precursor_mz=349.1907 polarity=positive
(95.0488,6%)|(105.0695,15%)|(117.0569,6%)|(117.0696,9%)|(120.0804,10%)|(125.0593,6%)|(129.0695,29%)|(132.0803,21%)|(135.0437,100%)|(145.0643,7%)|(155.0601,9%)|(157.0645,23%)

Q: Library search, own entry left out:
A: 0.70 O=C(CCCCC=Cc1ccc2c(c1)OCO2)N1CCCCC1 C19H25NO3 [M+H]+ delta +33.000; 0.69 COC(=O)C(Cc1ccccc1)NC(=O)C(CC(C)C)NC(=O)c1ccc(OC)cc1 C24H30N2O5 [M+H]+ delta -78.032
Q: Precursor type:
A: [M+H]+
Q: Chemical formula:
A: C22H24N2O2
Q: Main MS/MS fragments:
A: 135.0437 C8H7O2+; 132.0803 C9H10N+; 120.0804 C8H10N+
Q: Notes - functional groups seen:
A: amide, methoxy, benzene ring, indole
Q: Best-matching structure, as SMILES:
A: CCCn1cc2c3c(cccc31)CN(C(=O)c1ccc(OC)cc1)CC2
Q: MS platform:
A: Orbitrap ID-X
Q: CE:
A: NCE 60%
